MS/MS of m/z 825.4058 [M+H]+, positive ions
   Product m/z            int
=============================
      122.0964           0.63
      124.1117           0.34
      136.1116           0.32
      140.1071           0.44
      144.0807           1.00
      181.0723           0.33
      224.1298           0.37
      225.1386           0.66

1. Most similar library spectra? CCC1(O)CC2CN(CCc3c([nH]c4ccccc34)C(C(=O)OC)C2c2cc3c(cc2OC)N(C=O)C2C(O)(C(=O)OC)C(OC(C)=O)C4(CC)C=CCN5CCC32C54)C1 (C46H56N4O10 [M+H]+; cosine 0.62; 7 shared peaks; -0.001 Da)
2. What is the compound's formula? C46H56N4O10
3. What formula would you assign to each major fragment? 225.1386 C15H17N2+, 144.0807 C10H10N+, 122.0964 C8H12N+
4. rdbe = 21
5. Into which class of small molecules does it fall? Alkaloids and derivatives / Vinca alkaloids
6. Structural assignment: CCC1(O)CC2CN(CCc3c([nH]c4ccccc34)C(C(=O)OC)(c3cc4c(cc3OC)N(C=O)C3C(O)(C(=O)OC)C(OC(C)=O)C5(CC)C=CCN6CCC43C65)C2)C1
7. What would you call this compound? vincristine
8. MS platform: Orbitrap ID-X
9. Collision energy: merged NCE 20/45/60
